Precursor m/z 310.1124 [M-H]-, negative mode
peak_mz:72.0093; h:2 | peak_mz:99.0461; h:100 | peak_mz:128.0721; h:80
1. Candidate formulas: C15H21NO4S (+1.8 ppm), C8H18F5N5S (-2.0 ppm), C16H17N5S (-2.5 ppm), C15H22ClN3S (-8.4 ppm); 35 CHNOPSFCl formulas within 10 ppm
2. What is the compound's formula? C15H21NO4S
3. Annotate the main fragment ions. 128.0721 C6H10NO2-; 99.0461 C5H7O2-
4. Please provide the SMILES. OC(=O)C1N(S(=O)(=O)Cc2ccc(CC)cc2)CC1(C)C
5. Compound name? 1-[(4-ethylphenyl)methanesulfonyl]-3,3-dimethylazetidine-2-carboxylic acid
6. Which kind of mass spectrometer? Bruker timsTOF Pro 2
7. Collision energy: 40 eV
8. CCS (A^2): 174.2
